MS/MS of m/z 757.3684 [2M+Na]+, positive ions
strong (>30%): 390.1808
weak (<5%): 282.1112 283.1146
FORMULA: C21H25N3O3
GROUPS: amide, benzene ring, pyridine, piperidine
SMILES: CCOc1ccc(C(=O)N2CCCC(C(=O)Nc3cccc(C)n3)C2)cc1
NAME: 1-(4-ethoxybenzoyl)-N-(6-methylpyridin-2-yl)piperidine-3-carboxamide
INSTRUMENT: Bruker timsTOF Pro 2
COLLISION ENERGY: 60 eV
CCS: 275.9
